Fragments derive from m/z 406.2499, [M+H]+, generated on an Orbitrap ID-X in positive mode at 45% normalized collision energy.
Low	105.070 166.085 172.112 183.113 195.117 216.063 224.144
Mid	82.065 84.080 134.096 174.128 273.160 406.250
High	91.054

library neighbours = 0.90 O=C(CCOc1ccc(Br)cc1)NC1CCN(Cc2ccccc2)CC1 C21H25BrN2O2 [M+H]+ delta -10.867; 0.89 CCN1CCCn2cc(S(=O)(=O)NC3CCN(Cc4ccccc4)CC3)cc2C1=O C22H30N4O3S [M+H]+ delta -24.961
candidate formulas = C17H33ClFN7O (+1.7 ppm), C15H32FN9OS (-2.1 ppm), C25H31N3O2 (+2.5 ppm); 26 CHNOPSFCl formulas within 5 ppm
formula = C25H31N3O2
name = N-(1-BENZYLPIPERIDIN-4-YL)-5-OXO-1-(2-PHENYLETHYL)PYRROLIDINE-3-CARBOXAMIDE
smiles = O=C(NC1CCN(Cc2ccccc2)CC1)C1CC(=O)N(CCc2ccccc2)C1
